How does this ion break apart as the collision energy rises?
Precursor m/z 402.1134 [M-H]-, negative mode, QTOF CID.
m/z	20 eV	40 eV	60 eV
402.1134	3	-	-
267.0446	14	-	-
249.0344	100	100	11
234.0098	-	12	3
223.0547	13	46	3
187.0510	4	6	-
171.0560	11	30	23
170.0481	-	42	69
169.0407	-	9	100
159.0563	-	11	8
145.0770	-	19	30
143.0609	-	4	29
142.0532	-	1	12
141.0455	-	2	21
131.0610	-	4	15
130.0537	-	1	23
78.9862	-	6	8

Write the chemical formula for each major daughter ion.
223.0547 C10H11N2O2S-; 171.0560 C10H7N2O-; 169.0407 C10H5N2O-; 159.0563 C9H7N2O-; 145.0770 C9H9N2-; 143.0609 C9H7N2-; 141.0455 C9H5N2-; 131.0610 C8H7N2-
Provide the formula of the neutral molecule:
C19H21N3O5S
Can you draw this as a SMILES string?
C(C(=O)N1CCOCC1c1ccco1)n1c(CS(C)(=O)=O)nc2ccccc21
